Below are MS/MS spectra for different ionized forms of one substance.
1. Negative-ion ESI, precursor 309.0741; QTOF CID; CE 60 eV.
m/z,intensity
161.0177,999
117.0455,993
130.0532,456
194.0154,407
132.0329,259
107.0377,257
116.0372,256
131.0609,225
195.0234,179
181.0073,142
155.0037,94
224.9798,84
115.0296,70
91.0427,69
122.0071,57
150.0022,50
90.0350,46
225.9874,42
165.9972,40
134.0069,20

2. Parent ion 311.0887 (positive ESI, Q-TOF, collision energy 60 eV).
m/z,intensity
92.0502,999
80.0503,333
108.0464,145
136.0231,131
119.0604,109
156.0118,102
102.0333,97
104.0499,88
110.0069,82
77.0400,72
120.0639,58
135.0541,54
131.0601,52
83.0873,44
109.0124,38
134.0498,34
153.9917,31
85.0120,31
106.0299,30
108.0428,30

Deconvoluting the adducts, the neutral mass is 310.0814 from 309.0741 as [M-H]-; 310.0814 from 311.0887 as [M+H]+.
formula	C14H18N2O2S2
fragments	from the [M+H]+ precursor, 156.0118 C6H6NO2S+; 136.0231 C7H6NS+; 119.0604 C7H7N2+; 104.0499 C7H6N+; 102.0333 C7H4N+
smiles	O=S1(=O)NC(CSC2CCCCC2)=Nc2ccccc21
